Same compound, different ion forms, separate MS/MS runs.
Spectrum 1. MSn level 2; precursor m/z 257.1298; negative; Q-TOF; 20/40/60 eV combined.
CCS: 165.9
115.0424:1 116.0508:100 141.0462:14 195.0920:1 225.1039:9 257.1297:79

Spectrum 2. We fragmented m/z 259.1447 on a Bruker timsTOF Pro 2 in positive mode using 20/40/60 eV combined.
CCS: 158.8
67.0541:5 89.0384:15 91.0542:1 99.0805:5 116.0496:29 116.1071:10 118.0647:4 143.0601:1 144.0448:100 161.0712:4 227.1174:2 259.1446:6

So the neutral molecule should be 258.1371 from 257.1298 as [M-H]-, 258.1374 from 259.1447 as [M+H]+.
Q: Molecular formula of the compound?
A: C15H18N2O2
Q: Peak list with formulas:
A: from the [M+H]+ precursor, 144.0448 C9H6NO+, 116.1071 C6H14NO+, 116.0496 C8H6N+, 99.0805 C6H11O+, 67.0541 C5H7+
Q: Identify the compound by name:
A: N-(1-cyclopropyl-2-methoxyethyl)-1H-indole-3-carboxamide
Q: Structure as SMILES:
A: COCC(NC(=O)c1c[nH]c2ccccc12)C1CC1
